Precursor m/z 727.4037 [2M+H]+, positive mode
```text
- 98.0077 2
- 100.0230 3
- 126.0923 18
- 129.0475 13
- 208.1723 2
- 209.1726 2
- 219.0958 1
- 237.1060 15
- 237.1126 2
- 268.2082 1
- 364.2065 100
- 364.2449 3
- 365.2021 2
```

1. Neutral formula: C19H29N3O2S
2. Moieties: amide; thiazole
3. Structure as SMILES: CN(Cc1cscn1)C(=O)C1CCC(NC(=O)CC2CCCC2)CC1
4. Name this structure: 4-(2-cyclopentylacetamido)-N-methyl-N-[(1,3-thiazol-4-yl)methyl]cyclohexane-1-carboxamide
5. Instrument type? Bruker timsTOF Pro 2
6. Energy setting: 20/40/60 eV combined
7. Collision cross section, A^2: 285.8
